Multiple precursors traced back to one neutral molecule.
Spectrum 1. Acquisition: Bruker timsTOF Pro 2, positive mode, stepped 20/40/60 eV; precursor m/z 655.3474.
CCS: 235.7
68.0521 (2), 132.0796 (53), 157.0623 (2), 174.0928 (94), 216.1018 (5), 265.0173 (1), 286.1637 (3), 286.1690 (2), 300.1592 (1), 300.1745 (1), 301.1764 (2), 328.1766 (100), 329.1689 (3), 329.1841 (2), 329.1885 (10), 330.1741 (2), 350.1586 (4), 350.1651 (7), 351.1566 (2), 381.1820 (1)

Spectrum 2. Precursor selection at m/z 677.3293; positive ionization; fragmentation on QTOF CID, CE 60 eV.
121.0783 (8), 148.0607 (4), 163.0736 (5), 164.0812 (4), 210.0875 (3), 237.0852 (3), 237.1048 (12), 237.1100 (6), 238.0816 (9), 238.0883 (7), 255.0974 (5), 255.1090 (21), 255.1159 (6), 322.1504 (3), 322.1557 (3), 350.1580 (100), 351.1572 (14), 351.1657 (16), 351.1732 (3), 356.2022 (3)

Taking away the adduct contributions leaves 327.1701 from 655.3474 as [2M+H]+; 327.1700 from 677.3293 as [2M+Na]+.
Which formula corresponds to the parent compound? C17H21N5O2
Annotated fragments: from the [2M+Na]+ precursor, 350.1580 C17H21N5NaO2+
Enter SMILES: CC(=O)N1CCc2ccccc2C1CC(=O)NCc1cnnn1C
